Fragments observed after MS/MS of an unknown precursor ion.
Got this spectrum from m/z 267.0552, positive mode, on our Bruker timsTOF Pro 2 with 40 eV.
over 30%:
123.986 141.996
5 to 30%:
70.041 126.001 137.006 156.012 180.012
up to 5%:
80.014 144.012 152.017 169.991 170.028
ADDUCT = [M+H]+
FORMULA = C10H10N4O3S
SMILES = O=C(CCn1cncn1)Nc1cc(C(=O)O)cs1
